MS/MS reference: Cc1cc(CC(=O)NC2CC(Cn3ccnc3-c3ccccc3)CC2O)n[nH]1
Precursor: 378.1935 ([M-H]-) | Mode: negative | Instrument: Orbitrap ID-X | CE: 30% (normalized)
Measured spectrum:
1) 143.0608  100
2) 95.0609  78
3) 121.0401  34
4) 41.9980  24
5) 378.1931  16
6) 139.0508  9
